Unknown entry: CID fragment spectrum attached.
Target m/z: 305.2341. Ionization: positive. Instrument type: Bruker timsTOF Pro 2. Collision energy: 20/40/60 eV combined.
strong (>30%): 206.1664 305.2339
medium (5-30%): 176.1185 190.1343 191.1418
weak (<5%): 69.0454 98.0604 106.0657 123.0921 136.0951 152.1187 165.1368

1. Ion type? [M+H]+
2. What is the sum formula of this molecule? C17H28N4O
3. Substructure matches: amide; aniline nitrogen; pyrrolidine; pyrimidine
4. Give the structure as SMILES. CC(C)C(Nc1ccnc(C(C)(C)C)n1)C(=O)N1CCCC1
